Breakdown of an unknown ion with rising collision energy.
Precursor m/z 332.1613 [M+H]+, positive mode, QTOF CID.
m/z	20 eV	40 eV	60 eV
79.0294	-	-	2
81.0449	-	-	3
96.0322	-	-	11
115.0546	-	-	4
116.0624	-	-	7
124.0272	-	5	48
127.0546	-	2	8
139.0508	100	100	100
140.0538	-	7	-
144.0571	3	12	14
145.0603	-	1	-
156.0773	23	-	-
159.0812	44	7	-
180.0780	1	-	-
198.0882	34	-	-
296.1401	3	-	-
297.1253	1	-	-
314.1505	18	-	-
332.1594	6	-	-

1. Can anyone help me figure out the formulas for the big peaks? 314.1505 C17H20N3O3+; 198.0882 C8H12N3O3+; 159.0812 C11H11O+; 156.0773 C6H10N3O2+; 144.0571 C8H6N3+; 139.0508 C6H7N2O2+; 124.0272 C5H4N2O2+; 96.0322 C4H4N2O+
2. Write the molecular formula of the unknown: C17H21N3O4
3. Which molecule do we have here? 1-(5-methoxy-1-methyl-1H-pyrazole-3-carbonyl)-5-(3-methoxyphenyl)pyrrolidin-3-ol
4. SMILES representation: COc1cccc(C2CC(O)CN2C(=O)c2cc(OC)n(C)n2)c1
